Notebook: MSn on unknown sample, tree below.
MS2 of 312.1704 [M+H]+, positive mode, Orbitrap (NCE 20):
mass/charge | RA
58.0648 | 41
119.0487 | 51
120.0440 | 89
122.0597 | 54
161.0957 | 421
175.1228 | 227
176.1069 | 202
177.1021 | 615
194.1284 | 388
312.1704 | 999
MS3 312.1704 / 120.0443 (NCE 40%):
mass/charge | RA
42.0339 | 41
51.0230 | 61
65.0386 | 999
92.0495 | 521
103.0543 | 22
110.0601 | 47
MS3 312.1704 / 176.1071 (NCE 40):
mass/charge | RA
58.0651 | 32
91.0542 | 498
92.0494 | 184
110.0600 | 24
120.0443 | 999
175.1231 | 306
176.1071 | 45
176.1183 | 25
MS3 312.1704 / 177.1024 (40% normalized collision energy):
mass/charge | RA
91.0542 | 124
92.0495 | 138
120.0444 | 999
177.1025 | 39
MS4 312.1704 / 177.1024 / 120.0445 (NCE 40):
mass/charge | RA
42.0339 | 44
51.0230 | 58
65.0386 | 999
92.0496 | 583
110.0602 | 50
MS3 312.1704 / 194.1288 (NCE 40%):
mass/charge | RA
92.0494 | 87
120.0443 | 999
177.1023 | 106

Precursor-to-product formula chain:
C18H22N3O2+, minus C11H16N2O gives C7H6NO+
C18H22N3O2+, minus C7H8N2O gives C11H14NO+
C18H22N3O2+, minus C8H9NO gives C10H13N2O+, minus C3H7N gives C7H6NO+
C18H22N3O2+, minus C8H6O gives C10H16N3O+
Q: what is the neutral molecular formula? C18H21N3O2
Can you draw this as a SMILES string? c1ccccc1CC(=O)NCCCNC(=O)c1ccc(C)nc1
